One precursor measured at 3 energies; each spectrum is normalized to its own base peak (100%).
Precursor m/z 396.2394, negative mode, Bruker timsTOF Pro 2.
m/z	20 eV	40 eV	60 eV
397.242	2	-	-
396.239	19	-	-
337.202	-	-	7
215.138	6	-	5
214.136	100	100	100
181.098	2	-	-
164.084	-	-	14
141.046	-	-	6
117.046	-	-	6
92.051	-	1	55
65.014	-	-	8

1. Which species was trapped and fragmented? [M-H]-
2. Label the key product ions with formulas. 214.136 C13H16N3-, 164.084 C8H10N3O-, 92.051 C6H6N-
3. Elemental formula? C22H31N5O2
4. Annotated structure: c1cccc(-n2nc(C(C)(C)C)cc2NC(=O)CN2CCCCC2C(=O)NC)c1
